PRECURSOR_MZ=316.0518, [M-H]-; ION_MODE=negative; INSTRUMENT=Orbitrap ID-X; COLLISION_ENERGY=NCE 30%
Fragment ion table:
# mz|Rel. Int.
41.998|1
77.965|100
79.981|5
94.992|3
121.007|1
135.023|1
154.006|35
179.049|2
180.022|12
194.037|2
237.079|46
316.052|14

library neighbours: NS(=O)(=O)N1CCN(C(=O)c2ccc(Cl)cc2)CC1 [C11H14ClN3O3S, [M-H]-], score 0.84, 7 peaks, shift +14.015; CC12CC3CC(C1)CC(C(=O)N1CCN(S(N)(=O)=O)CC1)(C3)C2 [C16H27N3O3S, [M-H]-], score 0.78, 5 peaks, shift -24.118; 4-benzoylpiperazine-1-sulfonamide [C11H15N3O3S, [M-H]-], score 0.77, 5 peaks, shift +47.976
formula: C12H16ClN3O3S
precursor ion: C12H15ClN3O3S-
fragments: 237.079 C12H14ClN2O-; 180.022 C9H7ClNO-; 154.006 C7H5ClNO-; 79.981 H2NO2S-; 77.965 NO2S-
smiles: NS(=O)(=O)N1CCCN(C(=O)c2ccc(Cl)cc2)CC1
